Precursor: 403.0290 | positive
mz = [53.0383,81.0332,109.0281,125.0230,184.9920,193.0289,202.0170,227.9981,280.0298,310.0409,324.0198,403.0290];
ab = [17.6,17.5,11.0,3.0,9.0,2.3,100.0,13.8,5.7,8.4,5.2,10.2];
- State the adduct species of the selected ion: [M+H]+
- Which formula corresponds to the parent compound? C16H16Cl2N2O4S
- Note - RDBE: 9
- Canonical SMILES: CNS(=O)(=O)c1cc(C(=O)N2CCc3c(Cl)cc(Cl)cc3C2)c(C)o1
- Instrument: Orbitrap ID-X
- Which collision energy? NCE 30
